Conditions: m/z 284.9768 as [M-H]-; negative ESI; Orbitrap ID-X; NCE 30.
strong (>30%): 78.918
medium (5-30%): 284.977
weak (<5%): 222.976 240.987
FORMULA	C11H11BrO4
SMILES	O=C(O)CC(CC(=O)O)c1ccccc1Br
